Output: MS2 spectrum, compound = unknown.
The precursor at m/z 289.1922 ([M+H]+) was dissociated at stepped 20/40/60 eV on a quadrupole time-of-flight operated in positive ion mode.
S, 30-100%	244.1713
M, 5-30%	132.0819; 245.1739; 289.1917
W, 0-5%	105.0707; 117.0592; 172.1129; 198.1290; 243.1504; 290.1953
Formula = C17H24N2O2
Smiles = CCOC1CC(CN2CCc3ccccc3C2C(N)=O)C1
Name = 2-[(3-ethoxycyclobutyl)methyl]-1,2,3,4-tetrahydroisoquinoline-1-carboxamide
